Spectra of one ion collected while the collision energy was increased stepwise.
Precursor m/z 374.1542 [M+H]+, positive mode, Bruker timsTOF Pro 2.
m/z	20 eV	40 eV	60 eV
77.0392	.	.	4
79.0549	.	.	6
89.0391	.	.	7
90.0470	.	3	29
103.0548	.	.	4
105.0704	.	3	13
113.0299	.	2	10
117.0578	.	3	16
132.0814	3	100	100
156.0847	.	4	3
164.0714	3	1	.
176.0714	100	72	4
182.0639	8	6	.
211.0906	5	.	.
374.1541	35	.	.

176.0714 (C10H10NO2+) dominates at low energy and 132.0814 (C9H10N+) at high energy.
Q: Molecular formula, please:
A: C19H23N3O3S
Q: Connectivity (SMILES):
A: Cc1nc(CC(C)C)c(C(=O)NCc2ccc(N3CCOC3=O)cc2)s1
